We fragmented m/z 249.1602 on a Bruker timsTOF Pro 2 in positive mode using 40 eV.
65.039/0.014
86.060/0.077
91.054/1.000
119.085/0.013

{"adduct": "[M+H]+", "formula": "C14H20N2O2", "fragments": "91.054 C7H7+, 86.060 C4H8NO+", "rdbe": "6", "groups": "amide, tertiary amine, benzene ring, morpholine", "smiles": "CC(CN1CCOC(C(N)=O)C1)c1ccccc1"}
